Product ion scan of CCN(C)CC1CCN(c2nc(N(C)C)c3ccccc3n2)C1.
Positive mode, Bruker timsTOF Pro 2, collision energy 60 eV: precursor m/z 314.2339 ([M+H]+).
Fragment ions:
dominant (above 30% of base peak): 143.0608; 172.0878; 201.1138
intermediate (5-30%): 129.0450; 131.0609; 145.0763; 156.0563; 157.0640; 158.0718; 213.1145; 227.1298; 241.1454
Collision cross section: 178.4
